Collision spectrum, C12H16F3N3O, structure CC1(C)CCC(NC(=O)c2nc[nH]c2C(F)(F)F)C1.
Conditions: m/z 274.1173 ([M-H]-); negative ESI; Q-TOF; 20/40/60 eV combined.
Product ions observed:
dominant: [274.118; 138.011]
intermediate: [254.111; 234.105; 214.099; 135.018; 198.067]
minor: [199.075; 159.093]
